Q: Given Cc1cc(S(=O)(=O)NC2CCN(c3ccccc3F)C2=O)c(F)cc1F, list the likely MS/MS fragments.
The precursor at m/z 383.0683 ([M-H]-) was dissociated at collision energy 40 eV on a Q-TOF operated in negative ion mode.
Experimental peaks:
strong (>30%): 212.019
medium (5-30%): 127.036 148.056 232.024 240.014
weak (<5%): 107.029 141.051 173.008 190.998
CCS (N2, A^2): 252.2
